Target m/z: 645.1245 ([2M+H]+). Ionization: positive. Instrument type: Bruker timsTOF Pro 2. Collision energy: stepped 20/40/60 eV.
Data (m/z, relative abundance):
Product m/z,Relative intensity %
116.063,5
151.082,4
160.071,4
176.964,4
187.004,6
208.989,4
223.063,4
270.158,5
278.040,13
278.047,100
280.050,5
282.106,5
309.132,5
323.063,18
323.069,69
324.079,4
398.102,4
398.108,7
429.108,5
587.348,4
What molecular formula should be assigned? C12H13F3N2O3S
What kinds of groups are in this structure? amide, sulfonamide, benzene ring, trifluoromethyl
Give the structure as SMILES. C=CCN(CC(N)=O)S(=O)(=O)c1cccc(C(F)(F)F)c1
Which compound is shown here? 2-[N-(prop-2-en-1-yl)-3-(trifluoromethyl)benzenesulfonamido]acetamide
